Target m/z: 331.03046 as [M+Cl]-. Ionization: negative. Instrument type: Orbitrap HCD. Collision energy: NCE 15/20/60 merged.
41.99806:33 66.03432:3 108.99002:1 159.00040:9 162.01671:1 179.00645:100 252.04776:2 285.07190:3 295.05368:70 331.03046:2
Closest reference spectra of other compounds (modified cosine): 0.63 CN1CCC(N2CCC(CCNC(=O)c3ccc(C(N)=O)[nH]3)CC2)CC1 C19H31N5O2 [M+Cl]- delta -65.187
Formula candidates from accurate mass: C13H10F2N2O4 (+0.7 ppm), C13H16ClF3S (-0.9 ppm), C10H11F3N2O5 (-3.2 ppm); 31 CHNOPSFCl formulas within 5 ppm
Elemental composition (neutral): C10H11F3N2O5
Can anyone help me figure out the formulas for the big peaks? 295.05368 C10H10F3N2O5-, 179.00645 C8HF2N2O-, 41.99806 CNO-
What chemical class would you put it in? Nucleosides, nucleotides, and analogues > Pyrimidine nucleosides > Pyrimidine 2-deoxyribonucleosides
Chemical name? Trifluridine
Structure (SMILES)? O=c1[nH]c(=O)n(C2CC(O)C(CO)O2)cc1C(F)(F)F
